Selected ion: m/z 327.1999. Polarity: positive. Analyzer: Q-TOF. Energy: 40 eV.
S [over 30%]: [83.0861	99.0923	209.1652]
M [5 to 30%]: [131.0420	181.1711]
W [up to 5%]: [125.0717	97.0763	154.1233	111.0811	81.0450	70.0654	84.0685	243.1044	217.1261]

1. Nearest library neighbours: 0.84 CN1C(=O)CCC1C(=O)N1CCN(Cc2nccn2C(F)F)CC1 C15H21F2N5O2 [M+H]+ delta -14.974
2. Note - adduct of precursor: [M+H]+
3. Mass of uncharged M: 326.1918
4. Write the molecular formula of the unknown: C16H24F2N4O
5. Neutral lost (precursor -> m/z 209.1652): C4H4F2N2
6. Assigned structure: CC(C)(C(=O)N1CCN(Cc2nccn2C(F)F)CC1)C1CC1
